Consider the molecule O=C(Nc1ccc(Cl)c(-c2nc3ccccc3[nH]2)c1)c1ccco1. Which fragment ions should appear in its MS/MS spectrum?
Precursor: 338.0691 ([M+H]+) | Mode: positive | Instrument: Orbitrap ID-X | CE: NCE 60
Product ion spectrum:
Product m/z:
65.0386,92.0494,95.0127,207.0784,210.0789,216.0451,227.0371,235.0734,243.0559,245.0476,270.0430,338.0689
RelativeIntensity:
4,15,77,4,6,24,52,6,26,28,100,28
